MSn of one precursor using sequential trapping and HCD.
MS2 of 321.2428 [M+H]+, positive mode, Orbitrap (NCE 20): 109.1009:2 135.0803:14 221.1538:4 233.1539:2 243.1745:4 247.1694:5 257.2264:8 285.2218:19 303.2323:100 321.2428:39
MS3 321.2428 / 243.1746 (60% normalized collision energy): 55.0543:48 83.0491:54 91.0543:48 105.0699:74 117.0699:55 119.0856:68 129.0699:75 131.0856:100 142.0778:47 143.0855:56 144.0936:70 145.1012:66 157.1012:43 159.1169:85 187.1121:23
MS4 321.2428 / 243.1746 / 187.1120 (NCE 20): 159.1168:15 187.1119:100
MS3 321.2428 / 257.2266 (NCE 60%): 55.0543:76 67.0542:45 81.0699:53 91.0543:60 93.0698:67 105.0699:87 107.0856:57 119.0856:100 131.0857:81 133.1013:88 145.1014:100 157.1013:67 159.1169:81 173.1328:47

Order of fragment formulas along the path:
C20H33O3+, minus C3H10O2 gives C17H23O+, minus C4H8 gives C13H15O+
C20H33O3+, minus CH4O3 gives C19H29+
formula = C20H32O3
class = Lipids and lipid-like molecules > Prenol lipids > Diterpenoids
name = DITERPENE DERIV 329
smiles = C(CC1(C)C(C)CCC2(C)C(C)=CC(=O)CC21)C(C)CC(=O)O
main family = Asteraceae
